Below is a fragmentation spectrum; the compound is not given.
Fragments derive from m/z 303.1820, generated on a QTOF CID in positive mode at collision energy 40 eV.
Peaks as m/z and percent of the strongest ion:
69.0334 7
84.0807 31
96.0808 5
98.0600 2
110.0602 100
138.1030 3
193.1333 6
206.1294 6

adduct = [M+H]+
formula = C16H22N4O2
smiles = Cc1nc(CN2CCCCC2c2noc(C3CC3)n2)oc1C
